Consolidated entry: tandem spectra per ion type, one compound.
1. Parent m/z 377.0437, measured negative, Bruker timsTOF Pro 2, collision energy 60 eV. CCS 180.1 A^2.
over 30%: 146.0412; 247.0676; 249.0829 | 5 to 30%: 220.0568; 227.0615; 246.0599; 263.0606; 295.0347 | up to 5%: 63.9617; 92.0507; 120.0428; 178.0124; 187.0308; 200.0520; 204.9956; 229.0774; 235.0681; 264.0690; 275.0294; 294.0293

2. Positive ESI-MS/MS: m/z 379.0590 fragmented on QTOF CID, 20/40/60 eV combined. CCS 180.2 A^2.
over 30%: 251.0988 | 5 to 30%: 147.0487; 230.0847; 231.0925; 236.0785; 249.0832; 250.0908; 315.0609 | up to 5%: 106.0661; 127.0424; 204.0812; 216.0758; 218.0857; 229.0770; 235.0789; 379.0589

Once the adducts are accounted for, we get 378.0510 from 377.0437 as [M-H]-, 378.0517 from 379.0590 as [M+H]+.
1. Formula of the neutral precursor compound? C17H15FN2O3S2
2. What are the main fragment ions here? from the [M-H]- precursor, 295.0347 C16H8FN2OS-; 146.0412 C9H5FN-; 92.0507 C6H6N-
3. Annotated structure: CS(=O)Cc1ccccc1NS(=O)(=O)c1ccc(F)c2ncccc12
